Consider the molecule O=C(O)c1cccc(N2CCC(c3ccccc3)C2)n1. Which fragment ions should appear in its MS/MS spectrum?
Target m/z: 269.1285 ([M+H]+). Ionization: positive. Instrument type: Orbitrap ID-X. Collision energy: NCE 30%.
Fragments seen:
131.0855 / 13 C10H11+, 195.0918 / 10 C13H11N2+, 223.1231 / 100 C15H15N2+, 269.1288 / 8 C16H17N2O2+
